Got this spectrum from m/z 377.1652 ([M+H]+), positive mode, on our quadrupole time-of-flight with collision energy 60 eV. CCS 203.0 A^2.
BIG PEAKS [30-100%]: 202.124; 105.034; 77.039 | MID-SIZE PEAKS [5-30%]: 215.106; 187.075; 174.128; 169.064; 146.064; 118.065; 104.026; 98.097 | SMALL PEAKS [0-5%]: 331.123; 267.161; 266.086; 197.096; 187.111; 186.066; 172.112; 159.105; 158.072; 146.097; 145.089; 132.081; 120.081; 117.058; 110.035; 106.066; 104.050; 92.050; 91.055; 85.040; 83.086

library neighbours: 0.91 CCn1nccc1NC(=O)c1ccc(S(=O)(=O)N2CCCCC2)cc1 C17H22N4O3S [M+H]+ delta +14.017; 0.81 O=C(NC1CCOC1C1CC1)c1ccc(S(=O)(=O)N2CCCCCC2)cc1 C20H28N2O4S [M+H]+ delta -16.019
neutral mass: 376.1569
candidate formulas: C18H24N4O3S (+2.7 ppm), C17H26ClFN2O4 (+3.7 ppm), C12H29N2O9P (-8.4 ppm); 99 CHNOPSFCl formulas within 10 ppm
formula: C18H24N4O3S
smiles: C1CCCCN(S(=O)(=O)c2ccc(C(=O)Nc3ccnn3CC)cc2)C1
name: 4-(azepane-1-sulfonyl)-N-(1-ethyl-1H-pyrazol-5-yl)benzamide
